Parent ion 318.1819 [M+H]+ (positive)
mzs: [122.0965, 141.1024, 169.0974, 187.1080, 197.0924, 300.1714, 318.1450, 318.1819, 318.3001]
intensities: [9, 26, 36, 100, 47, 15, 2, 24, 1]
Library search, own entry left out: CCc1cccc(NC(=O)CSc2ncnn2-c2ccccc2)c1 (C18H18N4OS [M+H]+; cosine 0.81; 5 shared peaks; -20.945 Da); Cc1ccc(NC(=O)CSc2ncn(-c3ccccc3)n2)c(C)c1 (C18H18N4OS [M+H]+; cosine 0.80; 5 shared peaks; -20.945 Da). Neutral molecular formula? C17H23N3O3. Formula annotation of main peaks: 300.1714 C17H22N3O2+; 197.0924 C9H13N2O3+; 169.0974 C8H13N2O2+; 141.1024 C7H13N2O+; 122.0965 C8H12N+. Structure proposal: N1C(=O)N(CC(=O)Nc2cc(C)cc(C)c2)C(=O)C1(CC)CC. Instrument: Orbitrap ID-X. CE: 20% (normalized).
